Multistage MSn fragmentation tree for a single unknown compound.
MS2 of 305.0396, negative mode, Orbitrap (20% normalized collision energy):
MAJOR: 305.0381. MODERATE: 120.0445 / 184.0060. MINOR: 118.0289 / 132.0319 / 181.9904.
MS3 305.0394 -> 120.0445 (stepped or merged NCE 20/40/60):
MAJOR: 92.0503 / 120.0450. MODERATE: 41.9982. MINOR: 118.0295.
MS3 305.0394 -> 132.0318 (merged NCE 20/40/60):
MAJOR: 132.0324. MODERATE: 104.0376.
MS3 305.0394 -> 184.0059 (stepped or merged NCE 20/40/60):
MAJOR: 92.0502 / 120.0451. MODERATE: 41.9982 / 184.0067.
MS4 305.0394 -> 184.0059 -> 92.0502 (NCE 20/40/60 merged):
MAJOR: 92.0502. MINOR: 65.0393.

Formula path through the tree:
C14H10FN2O3S- -(C7H4FN)-> C7H6NO3S- -(CO3S)-> C6H6N-
ADDUCT: [M-H]-
FORMULA: C14H11FN2O3S
SMILES: O=C1Nc2ccccc2S(=O)(=O)N1Cc1ccc(F)cc1
